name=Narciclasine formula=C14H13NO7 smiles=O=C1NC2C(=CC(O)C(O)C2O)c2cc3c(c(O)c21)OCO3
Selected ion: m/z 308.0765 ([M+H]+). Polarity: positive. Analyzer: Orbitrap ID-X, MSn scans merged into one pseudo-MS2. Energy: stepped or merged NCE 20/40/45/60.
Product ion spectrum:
{89.0386 14; 116.0495 14; 117.0335 7; 134.0600 7; 140.0495 10; 144.0444 12; 145.0285 10; 173.0235 8; 186.0551 16; 190.0500 9; 202.0500 9; 214.0501 20; 218.0451 17; 244.0606 13; 248.0555 100; 308.0768 33}
